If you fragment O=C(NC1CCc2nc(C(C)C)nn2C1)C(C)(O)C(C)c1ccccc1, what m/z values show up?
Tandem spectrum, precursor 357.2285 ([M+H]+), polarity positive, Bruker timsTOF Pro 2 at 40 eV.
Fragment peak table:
large [above 30% of base peak]: 164.119 181.145 207.124 | medium [5-30%]: 131.086 209.140 339.219 357.230 | small [below 5%]: 91.055 138.103 149.096 159.081 191.130
